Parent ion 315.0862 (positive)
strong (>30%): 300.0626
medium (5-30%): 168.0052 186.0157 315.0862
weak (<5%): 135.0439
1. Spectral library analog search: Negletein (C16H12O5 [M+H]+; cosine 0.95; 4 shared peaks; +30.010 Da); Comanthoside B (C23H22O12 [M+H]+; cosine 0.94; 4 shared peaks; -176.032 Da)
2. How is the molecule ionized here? [M+H]+
3. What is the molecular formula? C17H14O6
4. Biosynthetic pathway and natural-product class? Shikimates and Phenylpropanoids; Flavonoids
5. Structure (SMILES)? O=c1cc(-c2ccc(OC)cc2)oc2cc(O)c(OC)c(O)c12
6. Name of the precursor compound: Pectolinarigenin
7. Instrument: Orbitrap ID-X
8. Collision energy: 45% (normalized)
